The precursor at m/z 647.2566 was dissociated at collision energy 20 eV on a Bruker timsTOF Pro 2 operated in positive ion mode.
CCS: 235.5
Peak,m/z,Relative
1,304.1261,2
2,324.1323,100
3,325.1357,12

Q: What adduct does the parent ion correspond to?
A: [2M+H]+
Q: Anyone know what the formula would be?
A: C16H16F3N3O
Q: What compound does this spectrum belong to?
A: 5-{[(1-cyclopropyl-5-oxopyrrolidin-3-yl)methyl]amino}-2-(trifluoromethyl)benzonitrile
Q: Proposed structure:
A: N#Cc1cc(NCC2CC(=O)N(C3CC3)C2)ccc1C(F)(F)F
